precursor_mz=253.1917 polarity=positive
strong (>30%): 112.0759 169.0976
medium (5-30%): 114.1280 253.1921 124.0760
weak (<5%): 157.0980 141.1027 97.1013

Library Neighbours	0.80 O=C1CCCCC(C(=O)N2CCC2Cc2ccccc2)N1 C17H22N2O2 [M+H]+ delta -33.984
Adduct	[M+H]+
Formula	C14H24N2O2
Fragments	169.0976 C8H13N2O2+; 114.1280 C7H16N+; 112.0759 C6H10NO+
Groups	amide, lactam
Smiles	CC1CC(=O)NC(C(=O)NC2C(C)(C)C2(C)C)C1
Name	(2S,4S)-4-methyl-6-oxo-N-(2,2,3,3-tetramethylcyclopropyl)piperidine-2-carboxamide
Instrument	Bruker timsTOF Pro 2
Collision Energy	20 eV
Ccs	169.8
